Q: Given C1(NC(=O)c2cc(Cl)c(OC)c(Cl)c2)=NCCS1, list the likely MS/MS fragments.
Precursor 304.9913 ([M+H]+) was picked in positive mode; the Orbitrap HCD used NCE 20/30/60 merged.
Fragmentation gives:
strong (>30%): 202.9660 304.9916
medium (5-30%): 112.0069 129.0097 139.0053 159.9473 172.9664
weak (<5%): 62.9628 104.0163 187.9423
